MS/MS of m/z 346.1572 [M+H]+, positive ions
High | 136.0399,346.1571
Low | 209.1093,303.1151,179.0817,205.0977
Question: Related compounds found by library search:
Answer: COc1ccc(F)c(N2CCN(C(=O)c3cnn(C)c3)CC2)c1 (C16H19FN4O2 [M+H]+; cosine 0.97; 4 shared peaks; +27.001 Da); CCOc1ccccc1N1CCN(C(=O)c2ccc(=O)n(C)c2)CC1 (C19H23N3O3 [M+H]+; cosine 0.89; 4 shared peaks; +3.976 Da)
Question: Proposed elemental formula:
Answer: C18H20FN3O3
Question: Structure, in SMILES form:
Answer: N1(c2ccc(F)cc2OC)CCN(C(=O)c2ccc(=O)n(C)c2)CC1
Question: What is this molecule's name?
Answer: 5-[4-(4-fluoro-2-methoxyphenyl)piperazine-1-carbonyl]-1-methyl-1,2-dihydropyridin-2-one
Question: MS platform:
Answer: Bruker timsTOF Pro 2
Question: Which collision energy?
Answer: 20 eV
Question: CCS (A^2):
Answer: 188.2
